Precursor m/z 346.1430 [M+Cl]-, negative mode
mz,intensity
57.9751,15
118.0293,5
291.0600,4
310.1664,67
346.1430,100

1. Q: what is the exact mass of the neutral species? 311.1746
2. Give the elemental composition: C17H21N5O
3. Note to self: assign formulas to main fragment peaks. 310.1664 C17H20N5O-
4. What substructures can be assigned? amide, benzene ring, indole
5. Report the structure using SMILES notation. CC(C)C(Cn1ccnn1)NC(=O)Cn1ccc2ccccc21
6. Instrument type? Orbitrap ID-X
7. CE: NCE 15%
